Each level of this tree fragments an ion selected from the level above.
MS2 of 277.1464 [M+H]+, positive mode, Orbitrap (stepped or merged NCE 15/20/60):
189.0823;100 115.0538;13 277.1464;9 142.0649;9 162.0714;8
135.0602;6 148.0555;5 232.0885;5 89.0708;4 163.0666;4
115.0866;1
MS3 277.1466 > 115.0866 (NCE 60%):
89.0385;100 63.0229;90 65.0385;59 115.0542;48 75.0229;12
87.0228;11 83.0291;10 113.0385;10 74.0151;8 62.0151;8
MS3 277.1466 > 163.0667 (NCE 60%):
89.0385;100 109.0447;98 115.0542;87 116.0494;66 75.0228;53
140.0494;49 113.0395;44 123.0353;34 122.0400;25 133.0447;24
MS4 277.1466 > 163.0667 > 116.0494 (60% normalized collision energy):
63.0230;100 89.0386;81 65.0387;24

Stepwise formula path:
C14H18FN4O+ -(C9H7FN2)-> C5H11N2O+
C14H18FN4O+ -(C5H10N2O)-> C9H8FN2+ -(CH2FN)-> C8H6N+
FORMULA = C14H17FN4O
SMILES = CCNC(=O)NC(C)c1ccc(-n2cccn2)c(F)c1
